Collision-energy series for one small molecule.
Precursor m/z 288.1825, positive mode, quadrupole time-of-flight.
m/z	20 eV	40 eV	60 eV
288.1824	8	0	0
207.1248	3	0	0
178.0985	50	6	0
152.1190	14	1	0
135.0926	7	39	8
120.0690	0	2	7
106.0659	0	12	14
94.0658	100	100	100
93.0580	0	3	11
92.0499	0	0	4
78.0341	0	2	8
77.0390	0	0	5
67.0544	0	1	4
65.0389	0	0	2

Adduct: [M+H]+
Fragments: 178.0985 C9H12N3O+, 152.1190 C8H14N3+, 135.0926 C8H11N2+, 106.0659 C7H8N+, 94.0658 C6H8N+, 93.0580 C6H7N+
Formula: C15H21N5O
Smiles: CN(C)c1cccc(CNC(=O)NCc2ccn(C)c2)n1
